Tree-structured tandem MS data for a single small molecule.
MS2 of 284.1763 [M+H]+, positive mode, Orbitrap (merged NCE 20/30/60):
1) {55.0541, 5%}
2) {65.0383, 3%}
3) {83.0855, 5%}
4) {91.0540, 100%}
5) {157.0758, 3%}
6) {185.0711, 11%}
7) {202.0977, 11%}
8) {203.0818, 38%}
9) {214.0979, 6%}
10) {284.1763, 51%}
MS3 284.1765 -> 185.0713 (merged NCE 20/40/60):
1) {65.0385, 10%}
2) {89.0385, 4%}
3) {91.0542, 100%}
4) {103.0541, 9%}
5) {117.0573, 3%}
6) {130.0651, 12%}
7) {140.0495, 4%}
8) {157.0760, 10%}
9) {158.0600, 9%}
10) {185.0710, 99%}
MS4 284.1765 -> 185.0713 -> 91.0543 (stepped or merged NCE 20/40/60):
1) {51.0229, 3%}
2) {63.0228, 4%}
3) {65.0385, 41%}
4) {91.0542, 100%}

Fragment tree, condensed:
C17H22N3O+ -(C6H13N)-> C11H9N2O+ -(C4H2N2O)-> C7H7+
Empirical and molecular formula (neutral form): C17H21N3O. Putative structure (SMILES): CC1(C)CCCN1C(=O)c1ccn(Cc2ccccc2)n1.
